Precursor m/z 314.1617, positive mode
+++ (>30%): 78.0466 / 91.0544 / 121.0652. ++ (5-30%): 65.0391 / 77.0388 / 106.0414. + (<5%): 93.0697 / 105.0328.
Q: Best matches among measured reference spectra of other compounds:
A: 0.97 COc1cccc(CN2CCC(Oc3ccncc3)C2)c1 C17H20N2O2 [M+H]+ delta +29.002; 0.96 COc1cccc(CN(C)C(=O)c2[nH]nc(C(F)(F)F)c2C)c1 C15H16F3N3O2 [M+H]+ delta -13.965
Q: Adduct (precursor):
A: [M+H]+
Q: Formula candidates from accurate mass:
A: C16H19N5O2 (+1.8 ppm), C12H25ClFN3O3 (-7.7 ppm), C11H17F2N9 (-9.8 ppm); 28 CHNOPSFCl formulas within 10 ppm
Q: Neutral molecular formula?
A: C16H19N5O2
Q: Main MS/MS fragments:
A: 121.0652 C8H9O+, 91.0544 C7H7+, 78.0466 C6H6+, 77.0388 C6H5+, 65.0391 C5H5+
Q: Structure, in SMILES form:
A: COc1cccc(CNC(=O)Nc2nn(C(C)C)cc2C#N)c1
Q: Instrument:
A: Bruker timsTOF Pro 2
Q: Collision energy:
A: 60 eV
Q: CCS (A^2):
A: 178.2
